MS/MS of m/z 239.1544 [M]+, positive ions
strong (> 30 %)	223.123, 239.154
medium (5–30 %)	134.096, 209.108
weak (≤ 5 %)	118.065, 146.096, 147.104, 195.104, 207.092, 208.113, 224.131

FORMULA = C16H19N2+
NAME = N,N-dimethyl-4-[2-(1-methylpyridin-1-ium-2-yl)ethenyl]aniline
SMILES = CN(C)c1ccc(C=Cc2cccc[n+]2C)cc1
INSTRUMENT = Orbitrap ID-X
COLLISION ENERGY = NCE 20/60 merged
